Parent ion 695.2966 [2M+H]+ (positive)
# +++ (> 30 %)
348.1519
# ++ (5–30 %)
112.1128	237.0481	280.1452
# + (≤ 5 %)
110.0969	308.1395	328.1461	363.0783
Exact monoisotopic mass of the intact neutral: 347.1445. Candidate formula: C18H19F2N3O2. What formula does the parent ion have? C36H39F4N6O4+. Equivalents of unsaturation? 10. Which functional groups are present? amide, benzene ring, piperidine, pyrazole. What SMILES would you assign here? O=C(c1c[nH]nc1-c1cccc(OC(F)F)c1)N1CCCC2(CC2)C1. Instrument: Bruker timsTOF Pro 2. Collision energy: 40 eV. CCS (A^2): 247.0.
